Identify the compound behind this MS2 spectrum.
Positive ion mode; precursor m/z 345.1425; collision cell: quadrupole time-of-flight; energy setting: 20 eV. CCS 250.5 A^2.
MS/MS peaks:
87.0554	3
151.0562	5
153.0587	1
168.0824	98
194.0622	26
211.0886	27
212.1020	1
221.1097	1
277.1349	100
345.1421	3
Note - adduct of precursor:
[M+H]+
What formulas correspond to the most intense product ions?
277.1349 C15H18FN2O2+, 211.0886 C7H13F2N2O3+, 168.0824 C9H11FNO+
Which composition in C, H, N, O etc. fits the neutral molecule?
C16H19F3N2O3
Hydrogen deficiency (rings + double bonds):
7
What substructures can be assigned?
urea; benzene ring; aryl fluoride
Annotation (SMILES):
O=C(NC1CCC(OC(F)F)C1)N1CCOc2cc(F)ccc2C1
